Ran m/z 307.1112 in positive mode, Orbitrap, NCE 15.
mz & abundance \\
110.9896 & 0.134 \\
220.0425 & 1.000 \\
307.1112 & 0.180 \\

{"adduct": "[M+H]+", "candidate_formulas": "C9H17F3N2O6 (+0.2 ppm), C15H18N2O3S (+0.4 ppm), C12H19FN2O4S (-3.4 ppm), C10H13F3N6O2 (-4.2 ppm), C12H16F6O2 (-5.0 ppm); 26 CHNOPSFCl formulas within 5 ppm", "formula": "C15H18N2O3S", "fragments": "220.0425 C11H10NO2S+, 110.9896 C5H3OS+", "rdbe": "8", "smiles": "O=C(NCC(c1ccco1)N1CCOCC1)c1ccsc1"}
